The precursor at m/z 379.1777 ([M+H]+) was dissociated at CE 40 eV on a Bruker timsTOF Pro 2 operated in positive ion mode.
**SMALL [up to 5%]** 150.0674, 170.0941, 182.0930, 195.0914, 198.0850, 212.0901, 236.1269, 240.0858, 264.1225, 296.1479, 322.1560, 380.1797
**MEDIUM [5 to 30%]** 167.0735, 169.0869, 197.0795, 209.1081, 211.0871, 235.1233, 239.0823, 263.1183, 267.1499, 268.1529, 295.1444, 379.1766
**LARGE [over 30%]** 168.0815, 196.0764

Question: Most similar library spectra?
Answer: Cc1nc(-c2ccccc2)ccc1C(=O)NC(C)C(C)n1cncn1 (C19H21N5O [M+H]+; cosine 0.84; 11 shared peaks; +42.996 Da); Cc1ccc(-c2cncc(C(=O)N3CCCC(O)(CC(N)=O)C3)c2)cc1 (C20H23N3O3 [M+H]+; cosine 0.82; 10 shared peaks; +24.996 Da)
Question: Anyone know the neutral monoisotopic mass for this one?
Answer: 378.1692
Question: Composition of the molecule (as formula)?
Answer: C21H22N4O3
Question: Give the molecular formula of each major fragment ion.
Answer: 295.1444 C18H19N2O2+; 267.1499 C17H19N2O+; 263.1183 C17H15N2O+; 239.0823 C14H11N2O2+; 235.1233 C16H15N2+; 196.0764 C13H10NO+; 168.0815 C12H10N+; 167.0735 C12H9N+
Question: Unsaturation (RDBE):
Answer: 13
Question: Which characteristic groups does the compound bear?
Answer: amide, methoxy, benzene ring, pyridine, pyrrolidine
Question: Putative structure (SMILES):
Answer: COC1CC(c2nnc(C)o2)N(C(=O)c2cc(C3CC3)nc3ccccc23)C1
